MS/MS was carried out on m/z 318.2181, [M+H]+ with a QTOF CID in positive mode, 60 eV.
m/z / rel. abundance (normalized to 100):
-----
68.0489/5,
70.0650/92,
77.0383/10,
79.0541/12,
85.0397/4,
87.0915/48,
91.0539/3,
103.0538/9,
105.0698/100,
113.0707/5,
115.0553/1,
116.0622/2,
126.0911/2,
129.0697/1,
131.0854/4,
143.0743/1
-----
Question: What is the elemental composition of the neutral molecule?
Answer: C18H27N3O2
Question: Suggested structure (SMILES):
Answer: CCC(=O)N1CCC(NC(=O)NCCCc2ccccc2C)C1
